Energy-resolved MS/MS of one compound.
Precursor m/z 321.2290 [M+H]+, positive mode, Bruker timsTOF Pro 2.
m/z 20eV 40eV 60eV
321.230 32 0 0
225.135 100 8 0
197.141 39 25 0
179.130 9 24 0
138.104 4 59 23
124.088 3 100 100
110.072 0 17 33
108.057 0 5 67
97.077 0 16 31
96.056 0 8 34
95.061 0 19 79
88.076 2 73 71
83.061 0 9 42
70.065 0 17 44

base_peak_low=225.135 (C10H17N4O2+); base_peak_high=124.088 (C6H10N3+)
{"fragments": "225.135 C10H17N4O2+, 197.141 C9H17N4O+, 179.130 C9H15N4+, 138.104 C7H12N3+, 124.088 C6H10N3+, 110.072 C5H8N3+, 108.057 C5H6N3+, 97.077 C5H9N2+", "formula": "C17H28N4O2", "smiles": "C1CCCCCC1OCCN1CCN(c2cnn(C)c2)C(=O)C1"}
